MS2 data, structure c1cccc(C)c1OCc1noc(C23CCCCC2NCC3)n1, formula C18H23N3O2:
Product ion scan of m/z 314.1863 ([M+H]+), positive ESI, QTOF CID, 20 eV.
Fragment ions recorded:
'314.1870': 100 C18H24N3O2+,
'124.1126': 62 C8H14N+,
'163.0874': 26 C9H11N2O+,
'146.0607': 8 C9H8NO+,
'181.1346': 5 C10H17N2O+,
'167.1187': 5 C9H15N2O+,
'152.1078': 5,
'206.1297': 3 C11H16N3O+,
'191.0824': 3 C10H11N2O2+,
'189.0665': 2 C10H9N2O2+,
'269.1652': 2 C17H21N2O+,
'151.1235': 2 C9H15N2+
